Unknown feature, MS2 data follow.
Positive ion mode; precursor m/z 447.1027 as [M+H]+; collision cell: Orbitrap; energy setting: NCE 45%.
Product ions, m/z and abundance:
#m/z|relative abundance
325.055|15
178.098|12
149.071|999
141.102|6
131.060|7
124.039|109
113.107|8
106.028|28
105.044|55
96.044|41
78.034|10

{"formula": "C20H23BrN4O3", "smiles": "O=C(NCCN1CCN(C(=O)COc2ccc(Br)cc2)CC1)c1ccccn1"}
